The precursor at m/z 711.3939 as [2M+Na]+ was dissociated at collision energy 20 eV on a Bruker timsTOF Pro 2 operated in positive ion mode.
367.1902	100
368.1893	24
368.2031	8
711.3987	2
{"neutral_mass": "344.2012", "formula": "C19H25FN4O", "fragments": "367.1902 C19H25FN4NaO+"}
